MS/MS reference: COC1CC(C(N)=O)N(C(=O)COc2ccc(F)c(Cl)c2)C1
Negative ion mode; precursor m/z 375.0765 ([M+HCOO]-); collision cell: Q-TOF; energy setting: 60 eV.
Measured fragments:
mz | 89.002 | 109.009 | 144.986
rel_int | 0.04 | 0.24 | 1.00
ion | C6HO- | C6H2FO- | C6H3ClFO-
